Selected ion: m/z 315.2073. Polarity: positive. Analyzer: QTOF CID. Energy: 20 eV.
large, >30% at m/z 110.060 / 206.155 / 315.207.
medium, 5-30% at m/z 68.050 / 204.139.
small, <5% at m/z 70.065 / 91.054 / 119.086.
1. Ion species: [M+H]+
2. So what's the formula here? C19H26N2O2
3. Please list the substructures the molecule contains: tertiary amine; benzene ring; pyrrolidine
4. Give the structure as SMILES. Cc1noc(C)c1CN1CCC(OCCCc2ccccc2)C1
5. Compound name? 3,5-dimethyl-4-{[3-(3-phenylpropoxy)pyrrolidin-1-yl]methyl}-1,2-oxazole
